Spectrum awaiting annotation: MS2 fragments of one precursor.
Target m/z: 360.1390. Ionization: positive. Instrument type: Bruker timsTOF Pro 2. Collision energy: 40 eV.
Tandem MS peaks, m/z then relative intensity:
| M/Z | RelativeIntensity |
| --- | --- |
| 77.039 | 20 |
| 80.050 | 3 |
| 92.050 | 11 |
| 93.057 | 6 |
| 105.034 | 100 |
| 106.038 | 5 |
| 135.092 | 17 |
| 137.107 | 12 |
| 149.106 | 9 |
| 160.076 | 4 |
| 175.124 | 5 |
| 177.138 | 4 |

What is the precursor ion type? [M+H]+. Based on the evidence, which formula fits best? C18H21N3O3S. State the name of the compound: 1-benzoyl-N-ethyl-N-[(pyridin-2-yl)methyl]azetidine-3-sulfonamide. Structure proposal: c1(CN(CC)S(=O)(=O)C2CN(C(=O)c3ccccc3)C2)ccccn1.
